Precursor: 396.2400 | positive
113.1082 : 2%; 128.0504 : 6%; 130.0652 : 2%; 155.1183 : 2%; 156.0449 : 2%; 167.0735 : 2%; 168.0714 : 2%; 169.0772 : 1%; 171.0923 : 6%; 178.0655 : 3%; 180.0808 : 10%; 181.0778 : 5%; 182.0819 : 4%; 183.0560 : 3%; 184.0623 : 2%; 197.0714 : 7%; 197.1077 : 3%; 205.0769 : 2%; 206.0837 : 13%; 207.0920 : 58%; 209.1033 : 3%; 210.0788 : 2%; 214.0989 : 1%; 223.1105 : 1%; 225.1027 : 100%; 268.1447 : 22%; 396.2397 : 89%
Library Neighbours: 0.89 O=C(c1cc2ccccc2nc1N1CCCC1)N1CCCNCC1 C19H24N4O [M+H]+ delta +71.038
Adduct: [M+H]+
Formula: C22H29N5O2
Fragments: 268.1447 C16H18N3O+; 225.1027 C14H13N2O+; 207.0920 C14H11N2+; 206.0837 C14H10N2+; 197.0714 C12H9N2O+; 180.0808 C13H10N+; 171.0923 C11H11N2+; 128.0504 C9H6N+
Smiles: CC(=O)N1CCN(CCNC(=O)c2cc3ccccc3nc2N2CCCC2)CC1
Name: N-[2-(4-acetylpiperazin-1-yl)ethyl]-2-(pyrrolidin-1-yl)quinoline-3-carboxamide
Instrument: Bruker timsTOF Pro 2
Collision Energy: 20/40/60 eV combined
Ccs: 195.4
